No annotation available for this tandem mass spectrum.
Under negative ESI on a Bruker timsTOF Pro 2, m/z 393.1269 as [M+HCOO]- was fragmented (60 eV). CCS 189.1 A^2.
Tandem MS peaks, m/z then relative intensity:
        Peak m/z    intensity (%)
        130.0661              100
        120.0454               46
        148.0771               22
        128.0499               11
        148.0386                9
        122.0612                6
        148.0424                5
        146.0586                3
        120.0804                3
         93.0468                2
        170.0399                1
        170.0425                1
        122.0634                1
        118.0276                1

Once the [M+HCOO]- adduct is accounted for, M = 393.1269 - 44.9982 = 348.1287 Da.
84 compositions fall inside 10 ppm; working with C18H18F2N2O3 (+0.4 ppm; RDBE 10).
Fragment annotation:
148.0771 C9H10NO-, loss of C10H9F2NO4
148.0386 C8H6NO2-, loss of C11H13F2NO3
130.0661 C9H8N-, loss of C10H11F2NO5
128.0499 C9H6N-, loss of C10H13F2NO5
122.0612 C7H8NO-, loss of C12H11F2NO4
120.0454 C7H6NO-, loss of C12H13F2NO4
Best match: O=C(NCc1cccc(OC(F)F)c1)NC1c2ccccc2CC1O [C18H18F2N2O3]
